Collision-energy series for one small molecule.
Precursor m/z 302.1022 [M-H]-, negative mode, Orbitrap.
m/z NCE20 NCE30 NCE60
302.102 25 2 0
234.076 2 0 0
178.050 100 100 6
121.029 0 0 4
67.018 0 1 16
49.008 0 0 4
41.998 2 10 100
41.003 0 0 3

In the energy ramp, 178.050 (C9H8NO3-) starts as the base peak and 41.998 (CNO-) ends as it.
1. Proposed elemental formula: C16H17NO5
2. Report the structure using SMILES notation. c1(C(=O)NCCC(O)c2ccco2)ccc(C(=O)OC)cc1
